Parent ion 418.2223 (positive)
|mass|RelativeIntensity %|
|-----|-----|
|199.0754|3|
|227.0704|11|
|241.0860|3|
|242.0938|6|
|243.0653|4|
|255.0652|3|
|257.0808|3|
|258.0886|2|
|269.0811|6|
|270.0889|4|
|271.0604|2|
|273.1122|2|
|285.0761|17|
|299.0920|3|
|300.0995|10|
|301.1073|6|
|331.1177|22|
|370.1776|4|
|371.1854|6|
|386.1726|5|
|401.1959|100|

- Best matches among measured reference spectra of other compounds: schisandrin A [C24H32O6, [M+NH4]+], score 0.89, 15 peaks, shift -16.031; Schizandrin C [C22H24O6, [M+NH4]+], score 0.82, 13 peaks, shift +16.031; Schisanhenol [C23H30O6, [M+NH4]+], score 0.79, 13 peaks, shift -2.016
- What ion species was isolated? [M+NH4]+
- Possible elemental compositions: C23H28O6 (-0.3 ppm), C9H22F6N10O (+0.6 ppm), C18H37ClO3S2 (+3.0 ppm); 49 CHNOPSFCl formulas within 5 ppm
- Identify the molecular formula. C23H28O6
- Which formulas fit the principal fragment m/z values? 401.1959 C23H29O6+; 331.1177 C18H19O6+; 300.0995 C17H16O5+; 285.0761 C16H13O5+; 269.0811 C16H13O4+
- From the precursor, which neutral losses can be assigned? H3N (ammonia from the adduct) to 401.1959
- What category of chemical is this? Hydrolyzable tannins
- To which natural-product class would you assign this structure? Shikimates and Phenylpropanoids; Lignans; Dibenzocyclooctadienes lignans
- What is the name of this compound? Schisandrin B
- Any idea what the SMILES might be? COc1cc2c(c(OC)c1OC)-c1c(cc3c(c1OC)OCO3)CC(C)C(C)C2
- Which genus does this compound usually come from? Schisandra
- Which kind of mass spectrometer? Orbitrap ID-X, MSn scans merged into one pseudo-MS2
- Which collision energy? NCE 15/20/40/60 merged
